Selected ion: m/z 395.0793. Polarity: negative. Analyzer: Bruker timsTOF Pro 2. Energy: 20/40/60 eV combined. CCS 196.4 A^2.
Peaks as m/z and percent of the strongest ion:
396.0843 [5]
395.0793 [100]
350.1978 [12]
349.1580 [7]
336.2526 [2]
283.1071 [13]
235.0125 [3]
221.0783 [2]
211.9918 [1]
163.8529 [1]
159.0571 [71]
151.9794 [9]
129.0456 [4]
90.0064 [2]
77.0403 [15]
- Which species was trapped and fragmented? [M-H]-
- Assign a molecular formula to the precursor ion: C17H14F3N4O2S-
- What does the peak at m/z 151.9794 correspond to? C4HF3NS-
- Identify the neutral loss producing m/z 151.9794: C13H13N3O2
- What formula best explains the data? C17H15F3N4O2S
- What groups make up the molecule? amide; benzene ring; thiazole; trifluoromethyl
- Give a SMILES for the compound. CCC(NC(=O)Cn1c(=O)cnc2ccccc21)c1nc(C(F)(F)F)cs1
